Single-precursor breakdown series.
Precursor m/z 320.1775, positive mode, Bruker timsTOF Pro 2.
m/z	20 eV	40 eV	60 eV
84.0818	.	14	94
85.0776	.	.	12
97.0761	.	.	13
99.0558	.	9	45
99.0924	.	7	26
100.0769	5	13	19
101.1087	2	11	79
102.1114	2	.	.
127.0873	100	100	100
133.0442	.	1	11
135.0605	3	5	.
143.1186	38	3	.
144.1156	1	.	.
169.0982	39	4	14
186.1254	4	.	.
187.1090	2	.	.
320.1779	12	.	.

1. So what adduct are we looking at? [M+H]+
2. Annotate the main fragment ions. 169.0982 C8H13N2O2+, 143.1186 C7H15N2O+, 133.0442 C9H6F+, 127.0873 C6H11N2O+, 101.1087 C5H13N2+, 100.0769 C5H10NO+, 99.0924 C5H11N2+, 99.0558 C4H7N2O+
3. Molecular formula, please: C17H22FN3O2
4. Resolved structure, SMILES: CC(=O)N1CCCN(C(=O)NC2CC2c2cccc(F)c2)CC1
